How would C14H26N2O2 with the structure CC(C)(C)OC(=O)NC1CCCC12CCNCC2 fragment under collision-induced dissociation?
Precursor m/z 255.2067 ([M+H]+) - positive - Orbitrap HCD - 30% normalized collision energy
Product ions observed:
44.0495;4 C2H6N+,138.1276;26 C9H16N+,155.1541;59 C9H19N2+,199.1440;100 C10H19N2O2+,255.2065;2 C14H27N2O2+
